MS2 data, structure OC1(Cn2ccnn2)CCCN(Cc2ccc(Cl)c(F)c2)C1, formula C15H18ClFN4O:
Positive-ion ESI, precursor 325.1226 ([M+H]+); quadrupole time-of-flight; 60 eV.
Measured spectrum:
-----
83.029(38)
96.081(25)
107.029(234)
108.037(113)
116.991(79)
143.006(999)
-----
